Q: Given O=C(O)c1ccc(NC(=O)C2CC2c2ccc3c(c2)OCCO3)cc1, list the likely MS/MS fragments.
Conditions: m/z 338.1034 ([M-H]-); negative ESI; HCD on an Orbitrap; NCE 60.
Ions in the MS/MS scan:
Strong (above 30% of base peak): 92.0501 / 147.0447 / 149.0602
Medium (5-30%): 119.0497 / 146.0368 / 148.0525 / 174.0320 / 175.0395
